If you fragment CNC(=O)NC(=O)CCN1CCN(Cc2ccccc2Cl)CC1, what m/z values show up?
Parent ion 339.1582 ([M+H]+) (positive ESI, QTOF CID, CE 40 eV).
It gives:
70.066: 5 C4H8N+ | 84.069: 3 C4H8N2+ | 97.076: 7 C5H9N2+ | 98.084: 5 C5H10N2+ | 99.056: 2 C4H7N2O+
99.092: 7 C5H11N2+ | 125.016: 100 C7H6Cl+ | 141.067: 6 C6H9N2O2+ | 180.058: 14 C10H11ClN+ | 182.093: 2
211.100: 3 C11H16ClN2+ | 223.100: 44 C12H16ClN2+ | 308.117: 7 C15H19ClN3O2+
CCS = 184.1
